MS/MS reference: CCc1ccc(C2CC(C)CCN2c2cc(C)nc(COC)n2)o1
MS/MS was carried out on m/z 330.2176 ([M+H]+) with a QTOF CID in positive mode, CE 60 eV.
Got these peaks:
123.0796 <100.0> | 150.1031 <71.4> | 107.0596 <60.4> | 148.0870 <42.9> | 83.0612 <40.1> | 135.0804 <33.4> | 91.0550 <33.3> | 93.0454 <31.0> | 108.0676 <30.2> | 137.0950 <26.0> | 122.0720 <21.6> | 106.0532 <19.6> | 79.0550 <18.9> | 105.0706 <17.9> | 77.0395 <17.8>
CCS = 186.5
